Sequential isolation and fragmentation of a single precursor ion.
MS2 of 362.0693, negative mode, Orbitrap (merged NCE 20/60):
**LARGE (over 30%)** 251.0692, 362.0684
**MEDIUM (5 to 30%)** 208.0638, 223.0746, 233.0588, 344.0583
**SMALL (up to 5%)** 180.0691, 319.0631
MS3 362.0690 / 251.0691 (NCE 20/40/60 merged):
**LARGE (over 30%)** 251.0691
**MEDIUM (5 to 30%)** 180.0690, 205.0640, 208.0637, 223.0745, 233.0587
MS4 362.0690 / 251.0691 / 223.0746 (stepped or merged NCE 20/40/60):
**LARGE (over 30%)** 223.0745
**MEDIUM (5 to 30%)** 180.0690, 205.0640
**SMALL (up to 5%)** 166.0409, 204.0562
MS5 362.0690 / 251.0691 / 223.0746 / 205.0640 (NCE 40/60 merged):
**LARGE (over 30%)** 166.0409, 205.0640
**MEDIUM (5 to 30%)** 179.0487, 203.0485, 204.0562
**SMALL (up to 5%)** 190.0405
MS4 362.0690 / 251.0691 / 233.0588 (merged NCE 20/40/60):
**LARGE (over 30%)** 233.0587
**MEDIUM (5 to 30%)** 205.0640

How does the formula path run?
C20H13ClN3O2-, minus C6H4Cl gives C14H9N3O2-, minus CO gives C13H9N3O-, minus H2O gives C13H7N3-
C20H13ClN3O2-, minus C6H4Cl gives C14H9N3O2-, minus H2O gives C14H7N3O-
Q: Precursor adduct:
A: [M-H]-
Q: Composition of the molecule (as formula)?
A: C20H14ClN3O2
Q: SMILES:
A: NC(=O)c1ccc2nc(-c3ccc(Oc4ccc(Cl)cc4)cc3)[nH]c2c1
